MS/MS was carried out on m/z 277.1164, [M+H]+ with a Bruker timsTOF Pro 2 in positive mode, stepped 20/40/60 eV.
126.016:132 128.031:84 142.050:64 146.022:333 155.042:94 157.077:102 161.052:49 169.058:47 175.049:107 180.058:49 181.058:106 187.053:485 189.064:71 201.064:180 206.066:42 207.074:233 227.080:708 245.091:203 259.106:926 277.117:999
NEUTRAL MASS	276.1086
FORMULA	C12H15F3N2O2
PRECURSOR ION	C12H16F3N2O2+
RDBE	5
SMILES	COC1CC(CO)N(c2cccc(C(F)(F)F)n2)C1
